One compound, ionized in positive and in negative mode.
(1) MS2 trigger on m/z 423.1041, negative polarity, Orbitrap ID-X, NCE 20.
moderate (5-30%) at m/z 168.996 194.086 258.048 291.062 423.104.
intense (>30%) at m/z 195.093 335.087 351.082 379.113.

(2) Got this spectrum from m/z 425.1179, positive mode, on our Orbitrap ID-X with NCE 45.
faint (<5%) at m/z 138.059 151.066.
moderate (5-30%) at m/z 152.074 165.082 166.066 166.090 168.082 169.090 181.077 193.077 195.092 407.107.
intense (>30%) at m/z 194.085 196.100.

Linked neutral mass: 424.1114 from 423.1041 as [M-H]-; 424.1106 from 425.1179 as [M+H]+
Which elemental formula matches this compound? C19H21FN2O6S. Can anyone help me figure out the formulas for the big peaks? from the [M+H]+ precursor, 193.077 C10H10FN2O+; 181.077 C9H10FN2O+; 168.082 C9H11FNO+; 166.066 C9H9FNO+; 165.082 C9H10FN2+. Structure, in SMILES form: CCOc1ccc(S(=O)(=O)Nc2cc(F)cc(N3CCOCC3)c2)cc1C(=O)O.
